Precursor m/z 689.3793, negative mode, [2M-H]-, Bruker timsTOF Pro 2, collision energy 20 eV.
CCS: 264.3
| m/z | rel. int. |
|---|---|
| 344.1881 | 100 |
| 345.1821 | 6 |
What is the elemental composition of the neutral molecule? C20H27NO4. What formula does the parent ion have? C40H53N2O8-. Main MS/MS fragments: 344.1881 C20H26NO4-.
